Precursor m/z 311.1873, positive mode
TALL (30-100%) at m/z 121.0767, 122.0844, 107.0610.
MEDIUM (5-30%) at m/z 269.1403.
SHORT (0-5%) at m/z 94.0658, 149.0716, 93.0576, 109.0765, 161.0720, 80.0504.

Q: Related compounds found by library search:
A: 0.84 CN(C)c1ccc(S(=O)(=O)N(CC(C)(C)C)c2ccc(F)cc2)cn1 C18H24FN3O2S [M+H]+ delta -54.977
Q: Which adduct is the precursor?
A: [M+H]+
Q: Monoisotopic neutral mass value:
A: 310.1794
Q: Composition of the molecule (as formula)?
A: C18H22N4O
Q: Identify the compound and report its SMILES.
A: CC(C)N(C)c1ccc(CNc2ccc3c(c2)C(=O)NC3)cn1
Q: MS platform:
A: Bruker timsTOF Pro 2
Q: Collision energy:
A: 40 eV
Q: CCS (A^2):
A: 178.7
